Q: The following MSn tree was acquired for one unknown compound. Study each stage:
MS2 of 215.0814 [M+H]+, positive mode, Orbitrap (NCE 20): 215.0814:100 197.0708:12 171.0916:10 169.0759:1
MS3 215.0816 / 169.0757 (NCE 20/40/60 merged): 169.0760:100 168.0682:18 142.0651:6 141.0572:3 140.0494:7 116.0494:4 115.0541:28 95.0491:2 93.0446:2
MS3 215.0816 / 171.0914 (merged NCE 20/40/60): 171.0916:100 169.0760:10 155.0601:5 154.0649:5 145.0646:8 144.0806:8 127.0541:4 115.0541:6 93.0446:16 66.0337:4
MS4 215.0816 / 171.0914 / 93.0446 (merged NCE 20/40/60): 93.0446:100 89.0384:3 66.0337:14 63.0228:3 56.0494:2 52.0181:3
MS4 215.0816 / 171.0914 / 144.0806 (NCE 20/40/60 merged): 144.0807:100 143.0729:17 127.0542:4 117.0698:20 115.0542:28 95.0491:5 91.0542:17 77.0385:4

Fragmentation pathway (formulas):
C12H11N2O2+, minus CH2O2 gives C11H9N2+
C12H11N2O2+, minus CO2 gives C11H11N2+, minus C6H6 gives C5H5N2+
C12H11N2O2+, minus CO2 gives C11H11N2+, minus CHN gives C10H10N+
1. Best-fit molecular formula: C12H10N2O2
2. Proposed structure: Nc1c(C(=O)O)ccnc1-c1ccccc1
